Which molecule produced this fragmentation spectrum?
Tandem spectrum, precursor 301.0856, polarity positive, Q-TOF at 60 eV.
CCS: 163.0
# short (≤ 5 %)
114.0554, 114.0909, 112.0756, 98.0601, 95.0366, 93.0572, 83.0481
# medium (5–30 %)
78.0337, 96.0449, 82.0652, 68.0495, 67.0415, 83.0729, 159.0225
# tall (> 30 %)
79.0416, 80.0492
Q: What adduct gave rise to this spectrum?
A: [M+H]+
Q: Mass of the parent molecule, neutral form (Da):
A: 300.0780
Q: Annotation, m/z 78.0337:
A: C5H4N+
Q: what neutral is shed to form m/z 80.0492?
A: C7H11NO5S
Q: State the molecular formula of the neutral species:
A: C12H16N2O5S
Q: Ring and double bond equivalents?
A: 6
Q: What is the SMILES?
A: COCC1(C(=O)O)CCCN1S(=O)(=O)c1cccnc1
